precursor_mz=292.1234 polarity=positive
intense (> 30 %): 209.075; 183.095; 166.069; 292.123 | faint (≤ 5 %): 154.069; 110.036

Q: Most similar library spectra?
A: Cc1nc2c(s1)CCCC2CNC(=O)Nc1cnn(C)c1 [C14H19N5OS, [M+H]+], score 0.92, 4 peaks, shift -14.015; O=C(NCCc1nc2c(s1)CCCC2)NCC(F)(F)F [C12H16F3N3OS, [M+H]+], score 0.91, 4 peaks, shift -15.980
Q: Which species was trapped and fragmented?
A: [M+H]+
Q: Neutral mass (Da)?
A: 291.1154
Q: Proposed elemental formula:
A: C13H17N5OS
Q: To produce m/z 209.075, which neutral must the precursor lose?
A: C3H5N3
Q: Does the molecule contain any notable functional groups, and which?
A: urea, pyrazole, thiazole
Q: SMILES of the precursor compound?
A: O=C(NCCc1nc2c(s1)CCCC2)Nc1cn[nH]c1
Q: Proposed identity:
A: 1-(1H-pyrazol-4-yl)-3-[2-(4,5,6,7-tetrahydro-1,3-benzothiazol-2-yl)ethyl]urea
Q: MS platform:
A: Bruker timsTOF Pro 2
Q: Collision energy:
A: 20 eV
Q: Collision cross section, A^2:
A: 171.3
